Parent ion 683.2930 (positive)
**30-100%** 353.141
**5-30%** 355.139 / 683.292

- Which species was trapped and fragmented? [2M+Na]+
- Mass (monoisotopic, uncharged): 330.1514
- So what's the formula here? C17H22N4OS
- What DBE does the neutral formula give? 9
- MS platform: Bruker timsTOF Pro 2
- Collision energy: 20 eV
- Collision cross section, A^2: 265.0
